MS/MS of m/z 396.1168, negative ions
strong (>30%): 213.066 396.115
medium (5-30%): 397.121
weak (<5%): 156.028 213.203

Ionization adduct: [M-H]-
Which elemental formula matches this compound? C21H17F2N3O3
Annotated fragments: 213.066 C12H9N2O2-, 156.028 C7H4F2NO-
Interpret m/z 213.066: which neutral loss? C9H7F2NO
Q: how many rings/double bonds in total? 14
What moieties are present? amide, benzene ring, pyridine, piperazine, aryl fluoride
Resolved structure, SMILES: O=C(c1ccc(F)c(F)c1)N1CCN(C(=O)c2cc3ccccc3c(=O)[nH]2)CC1
Which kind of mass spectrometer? Bruker timsTOF Pro 2
Energy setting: 20 eV
Collision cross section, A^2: 200.3
